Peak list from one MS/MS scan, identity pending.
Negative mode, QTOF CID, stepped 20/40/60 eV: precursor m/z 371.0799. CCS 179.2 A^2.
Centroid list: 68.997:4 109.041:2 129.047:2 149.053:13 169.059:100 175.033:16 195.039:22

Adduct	[M-H]-
Formula	C15H15F3N4O2S
Smiles	CC(NC(=O)Nc1csnc1-c1ccccc1)C(=O)NCC(F)(F)F
